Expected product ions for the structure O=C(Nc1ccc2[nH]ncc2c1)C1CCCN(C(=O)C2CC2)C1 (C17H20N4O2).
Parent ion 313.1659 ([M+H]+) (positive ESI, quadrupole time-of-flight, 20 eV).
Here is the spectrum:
strong (>30%): 180.1025 313.1664
medium (5-30%): 84.0816 112.0765 152.1075 227.1298 245.1401 295.1559
